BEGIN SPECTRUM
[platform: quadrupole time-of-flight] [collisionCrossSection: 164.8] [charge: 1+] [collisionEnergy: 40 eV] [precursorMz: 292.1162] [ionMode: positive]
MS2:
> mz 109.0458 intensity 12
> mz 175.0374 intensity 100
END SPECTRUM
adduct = [M+H]+
formula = C13H16F3NO3
fragments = 175.0374 C8H6F3O+
smiles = CN(Cc1ccc(OC(F)(F)F)cc1)C1COCC1O
